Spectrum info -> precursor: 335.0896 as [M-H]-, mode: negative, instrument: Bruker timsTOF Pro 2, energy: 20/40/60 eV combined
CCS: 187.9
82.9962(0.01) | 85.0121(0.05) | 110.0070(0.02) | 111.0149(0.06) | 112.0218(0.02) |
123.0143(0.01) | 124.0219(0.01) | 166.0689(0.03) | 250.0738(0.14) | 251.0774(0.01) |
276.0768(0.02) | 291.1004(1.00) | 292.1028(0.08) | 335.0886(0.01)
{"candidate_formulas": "C16H20N2O2S2 (+0.8 ppm), C15H22ClFO3S (+1.9 ppm), C10H17ClN6O5 (+5.9 ppm); 93 CHNOPSFCl formulas within 10 ppm", "formula": "C16H20N2O2S2", "neutral_losses": "CO2 (carbon dioxide) to 291.1004", "smiles": "Cc1nc(C2CCCN(Cc3ccc(C(=O)O)s3)C2)sc1C"}
